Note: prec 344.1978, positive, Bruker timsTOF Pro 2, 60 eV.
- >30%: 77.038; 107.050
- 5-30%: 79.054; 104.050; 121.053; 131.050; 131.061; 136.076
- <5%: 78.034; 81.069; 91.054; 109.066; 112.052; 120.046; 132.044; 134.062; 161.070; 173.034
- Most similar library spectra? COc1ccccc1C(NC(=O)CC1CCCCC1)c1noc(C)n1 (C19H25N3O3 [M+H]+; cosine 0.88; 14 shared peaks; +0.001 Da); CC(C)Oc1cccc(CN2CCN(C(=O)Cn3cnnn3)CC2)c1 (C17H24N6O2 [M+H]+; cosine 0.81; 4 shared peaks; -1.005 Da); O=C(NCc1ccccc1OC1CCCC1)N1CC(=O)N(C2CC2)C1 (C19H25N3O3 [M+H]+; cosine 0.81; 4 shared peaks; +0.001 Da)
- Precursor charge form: [M+H]+
- Which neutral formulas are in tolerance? C14H28F3N3OS (0.0 ppm), C11H27ClFN7O2 (+1.9 ppm), C19H25N3O3 (+2.7 ppm), C16H29N3O3S (-7.1 ppm), C19H28ClF2N (+7.8 ppm); 40 CHNOPSFCl formulas within 10 ppm
- From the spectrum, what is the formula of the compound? C19H25N3O3
- Substructure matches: amide; methoxy; benzene ring
- Suggested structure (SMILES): COc1ccccc1C(NC(=O)CCC1CCCC1)c1noc(C)n1
- Proposed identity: 3-cyclopentyl-N-[(2-methoxyphenyl)(5-methyl-1,2,4-oxadiazol-3-yl)methyl]propanamide
